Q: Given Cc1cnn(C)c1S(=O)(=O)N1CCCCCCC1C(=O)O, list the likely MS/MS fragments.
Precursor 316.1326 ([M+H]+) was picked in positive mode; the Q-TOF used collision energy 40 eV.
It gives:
112.112 999 C7H14N+
159.023 681 C5H7N2O2S+
97.076 459 C5H9N2+
111.056 357
110.097 186 C7H12N+
95.086 164 C7H11+
270.128 152 C12H20N3O2S+
95.061 143 C5H7N2+
96.068 126 C5H8N2+
150.023 84 C4H8NO3S+
161.039 80
192.070 62 C7H14NO3S+
83.086 53 C6H11+
83.061 48 C4H7N2+
124.007 44 C2H6NO3S+
176.049 42 C5H10N3O2S+
83.073 38 C5H9N+
81.045 37 C4H5N2+
202.064 27 C7H12N3O2S+
84.080 27 C5H10N+
Ion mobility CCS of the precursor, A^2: 166.2
